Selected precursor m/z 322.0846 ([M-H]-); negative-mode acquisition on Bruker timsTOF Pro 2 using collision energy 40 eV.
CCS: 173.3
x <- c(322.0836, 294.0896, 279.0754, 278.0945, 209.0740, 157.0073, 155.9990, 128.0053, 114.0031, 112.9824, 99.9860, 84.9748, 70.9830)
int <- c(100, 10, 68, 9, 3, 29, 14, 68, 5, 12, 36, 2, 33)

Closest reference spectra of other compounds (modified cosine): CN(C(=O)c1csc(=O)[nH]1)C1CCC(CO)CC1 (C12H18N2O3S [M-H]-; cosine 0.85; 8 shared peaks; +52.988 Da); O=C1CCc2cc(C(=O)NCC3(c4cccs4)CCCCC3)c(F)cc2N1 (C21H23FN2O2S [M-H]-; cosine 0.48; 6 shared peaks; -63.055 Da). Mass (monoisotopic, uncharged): 323.0915. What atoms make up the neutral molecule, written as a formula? C12H16F3N3O2S. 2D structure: CN(C(=O)c1csc(=O)[nH]1)C1CCN(CC(F)(F)F)CC1. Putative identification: N-methyl-2-oxo-N-[1-(2,2,2-trifluoroethyl)piperidin-4-yl]-2,3-dihydro-1,3-thiazole-4-carboxamide.
